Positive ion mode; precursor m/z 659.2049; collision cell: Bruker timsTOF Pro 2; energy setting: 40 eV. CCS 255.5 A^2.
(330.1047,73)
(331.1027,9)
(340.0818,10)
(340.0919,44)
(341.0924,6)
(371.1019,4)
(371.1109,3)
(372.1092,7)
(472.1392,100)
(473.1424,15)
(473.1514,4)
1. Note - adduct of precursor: [2M+H]+
2. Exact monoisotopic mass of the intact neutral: 329.0976
3. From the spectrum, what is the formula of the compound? C17H13F2N3O2
